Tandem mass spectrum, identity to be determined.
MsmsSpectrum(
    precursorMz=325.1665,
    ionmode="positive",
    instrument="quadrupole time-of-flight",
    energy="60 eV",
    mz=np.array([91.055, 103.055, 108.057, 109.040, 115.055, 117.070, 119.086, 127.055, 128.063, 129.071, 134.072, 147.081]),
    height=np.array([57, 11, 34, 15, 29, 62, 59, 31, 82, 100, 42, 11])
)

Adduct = [M+H]+
Precursor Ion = C18H21N4O2+
Diagnostic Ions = 91.055 = benzyl/tropylium
Formula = C18H20N4O2
Rdbe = 11
Smiles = Cn1cc(-c2cc(CN3CCc4ccccc4C3CO)on2)cn1
